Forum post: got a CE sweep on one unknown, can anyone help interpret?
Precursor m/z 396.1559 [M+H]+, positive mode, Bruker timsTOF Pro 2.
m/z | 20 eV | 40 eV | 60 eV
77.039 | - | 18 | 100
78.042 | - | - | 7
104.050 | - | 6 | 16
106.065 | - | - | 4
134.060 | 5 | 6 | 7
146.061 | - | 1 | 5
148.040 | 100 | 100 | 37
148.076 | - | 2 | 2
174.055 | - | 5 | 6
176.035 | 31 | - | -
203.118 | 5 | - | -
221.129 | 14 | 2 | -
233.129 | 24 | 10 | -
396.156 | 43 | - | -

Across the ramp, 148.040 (C8H6NO2+) is the base peak at the low end and 77.039 (C6H5+) at the high end.
Top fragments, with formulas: 233.129 C13H17N2O2+; 221.129 C12H17N2O2+; 176.035 C9H6NO3+; 148.040 C8H6NO2+; 104.050 C7H6N+; 77.039 C6H5+. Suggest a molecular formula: C21H21N3O5. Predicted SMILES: CCCNC(=O)C1CN(C(=O)Cn2c(=O)oc3ccccc32)c2ccccc2O1.
